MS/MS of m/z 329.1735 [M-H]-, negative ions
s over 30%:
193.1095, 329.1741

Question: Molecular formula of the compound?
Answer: C16H22N6O2
Question: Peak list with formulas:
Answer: 193.1095 C9H13N4O-
Question: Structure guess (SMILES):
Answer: C1CC(NC(=O)Cc2cn(C)nc2C)C(Nc2ccncn2)CO1
Question: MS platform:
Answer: Bruker timsTOF Pro 2
Question: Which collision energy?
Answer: 20 eV
Question: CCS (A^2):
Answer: 180.1
